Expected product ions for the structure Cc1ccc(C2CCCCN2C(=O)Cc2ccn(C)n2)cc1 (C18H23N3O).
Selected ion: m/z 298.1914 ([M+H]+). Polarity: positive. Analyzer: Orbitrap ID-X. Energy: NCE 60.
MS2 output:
m_z = [95.0601,105.0696,131.0854,123.0551,159.1168,144.0933,91.0539,129.0697]
int = [100,47,19,11,6,5,5,4]
assignment = ["C5H7N2+","C8H9+","C10H11+","C6H7N2O+","C12H15+","C11H12+","C7H7+","C10H9+"]
